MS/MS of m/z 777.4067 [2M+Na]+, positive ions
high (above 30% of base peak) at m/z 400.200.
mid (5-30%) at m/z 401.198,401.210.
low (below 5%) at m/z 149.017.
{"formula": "C23H27N3O2", "fragments": "400.200 C23H27N3NaO2+", "instrument": "Bruker timsTOF Pro 2", "collision_energy": "stepped 20/40/60 eV", "ccs": "279.1"}
